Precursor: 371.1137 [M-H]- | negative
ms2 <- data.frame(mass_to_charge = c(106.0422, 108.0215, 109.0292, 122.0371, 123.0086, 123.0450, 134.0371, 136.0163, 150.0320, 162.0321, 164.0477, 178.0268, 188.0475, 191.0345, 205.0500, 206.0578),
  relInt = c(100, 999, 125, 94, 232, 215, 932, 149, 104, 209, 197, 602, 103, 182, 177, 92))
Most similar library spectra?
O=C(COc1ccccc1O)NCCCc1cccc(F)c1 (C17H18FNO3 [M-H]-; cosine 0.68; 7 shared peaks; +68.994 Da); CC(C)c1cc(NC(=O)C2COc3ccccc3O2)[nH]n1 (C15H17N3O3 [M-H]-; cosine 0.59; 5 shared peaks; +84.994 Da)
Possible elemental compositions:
C20H20O7 (+0.2 ppm), C12H22ClFN4O6 (-0.6 ppm), C14H27ClFN2O2PS (+1.7 ppm), C15H21ClF4N2O2 (-4.8 ppm), C11H19F3N6O3S (+4.9 ppm); 60 CHNOPSFCl formulas within 5 ppm
Formula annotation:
C20H20O7
Name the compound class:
Lignans, neolignans and related compounds / Dibenzylbutane lignans
Write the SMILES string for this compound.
COc1cc(C(=O)C2(C)OC2(C)C(=O)c2ccc(O)c(OC)c2)ccc1O
Which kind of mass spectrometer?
Orbitrap ID-X
Which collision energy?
60% (normalized)
